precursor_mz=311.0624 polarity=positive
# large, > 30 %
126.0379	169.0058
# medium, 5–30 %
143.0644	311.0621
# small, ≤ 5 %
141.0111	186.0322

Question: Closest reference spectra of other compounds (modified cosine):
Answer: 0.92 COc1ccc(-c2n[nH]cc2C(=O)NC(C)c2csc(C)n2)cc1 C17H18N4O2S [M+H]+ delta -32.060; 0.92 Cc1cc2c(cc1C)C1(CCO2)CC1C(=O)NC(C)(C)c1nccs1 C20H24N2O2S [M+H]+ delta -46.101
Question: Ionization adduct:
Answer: [M+H]+
Question: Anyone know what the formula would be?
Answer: C14H15ClN2O2S
Question: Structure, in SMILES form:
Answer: Cc1cc(O)c(Cl)cc1C(=O)NC(C)(C)c1nccs1
Question: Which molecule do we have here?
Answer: 5-chloro-4-hydroxy-2-methyl-N-[2-(1,3-thiazol-2-yl)propan-2-yl]benzamide
Question: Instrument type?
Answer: Bruker timsTOF Pro 2
Question: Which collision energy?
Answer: 20 eV
Question: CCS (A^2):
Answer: 170.7
